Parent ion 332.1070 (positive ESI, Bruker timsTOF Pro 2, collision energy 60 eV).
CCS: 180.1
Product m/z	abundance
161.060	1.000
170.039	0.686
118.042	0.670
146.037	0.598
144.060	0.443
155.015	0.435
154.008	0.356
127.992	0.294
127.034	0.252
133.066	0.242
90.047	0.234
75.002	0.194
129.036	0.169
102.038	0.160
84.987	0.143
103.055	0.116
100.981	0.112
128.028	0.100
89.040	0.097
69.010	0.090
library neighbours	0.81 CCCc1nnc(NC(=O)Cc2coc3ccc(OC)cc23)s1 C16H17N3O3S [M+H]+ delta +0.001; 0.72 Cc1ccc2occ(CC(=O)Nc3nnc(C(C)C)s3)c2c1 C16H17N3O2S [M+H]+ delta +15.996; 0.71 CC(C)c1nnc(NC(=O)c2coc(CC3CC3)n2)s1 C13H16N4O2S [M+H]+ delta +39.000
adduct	[M+H]+
formula	C16H17N3O3S
fragments	170.039 C6H8N3OS+, 161.060 C10H9O2+, 154.008 C5H4N3OS+, 144.060 C5H10N3S+, 133.066 C9H9O+, 127.992 C3H2N3OS+, 127.034 C5H7N2S+, 90.047 C7H6+
smiles	COc1ccc2occ(CC(=O)Nc3nnc(C(C)C)s3)c2c1
name	2-(5-methoxy-1-benzofuran-3-yl)-N-[5-(propan-2-yl)-1,3,4-thiadiazol-2-yl]acetamide
